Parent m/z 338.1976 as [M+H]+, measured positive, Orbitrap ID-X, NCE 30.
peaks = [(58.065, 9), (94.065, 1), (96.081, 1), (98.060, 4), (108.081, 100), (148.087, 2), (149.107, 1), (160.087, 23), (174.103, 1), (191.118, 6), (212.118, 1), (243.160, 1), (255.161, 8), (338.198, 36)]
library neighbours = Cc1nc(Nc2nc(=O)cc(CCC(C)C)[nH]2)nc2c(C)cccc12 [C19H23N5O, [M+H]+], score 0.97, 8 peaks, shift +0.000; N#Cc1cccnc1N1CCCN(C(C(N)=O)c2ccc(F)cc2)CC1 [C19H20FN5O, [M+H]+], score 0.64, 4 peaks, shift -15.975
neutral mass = 337.1903
formula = C19H23N5O
fragments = 255.161 C15H19N4+, 191.118 C11H15N2O+, 160.087 C9H10N3+, 108.081 C7H10N+, 58.065 C3H8N+
smiles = Cc1cc(CN2CC3CN(c4nc5ccccc5n4C)CC3C2)no1
name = 1-methyl-2-{5-[(5-methyl-1,2-oxazol-3-yl)methyl]-octahydropyrrolo[3,4-c]pyrrol-2-yl}-1H-1,3-benzodiazole
